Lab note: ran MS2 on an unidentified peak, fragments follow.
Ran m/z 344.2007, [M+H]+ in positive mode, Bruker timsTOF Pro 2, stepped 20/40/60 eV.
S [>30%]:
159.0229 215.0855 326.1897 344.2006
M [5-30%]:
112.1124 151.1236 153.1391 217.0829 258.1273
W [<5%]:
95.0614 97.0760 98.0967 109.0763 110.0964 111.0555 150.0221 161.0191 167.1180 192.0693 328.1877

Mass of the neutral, [M+H]+ basis: 344.2007 - 1.0073 = 343.1934 Da
Formula: C16H29N3O3S, +1.3 ppm, RDBE 4 (one of 35 candidates at 10 ppm).
Main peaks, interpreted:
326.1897 C16H28N3O2S+, loss of water (H2O)
258.1273 C11H20N3O2S+, loss of C5H10O
215.0855 C9H15N2O2S+, loss of C7H15NO
192.0693 C7H14NO3S+, loss of C9H16N2
153.1391 C9H17N2+, loss of C7H13NO3S
151.1236 C9H15N2+, loss of C7H15NO3S
112.1124 C7H14N+, loss of C9H16N2O3S
Formula C16H29N3O3S - structure Cc1nn(CC(C)C)c(C)c1S(=O)(=O)N1CCCC(C(C)O)C1.
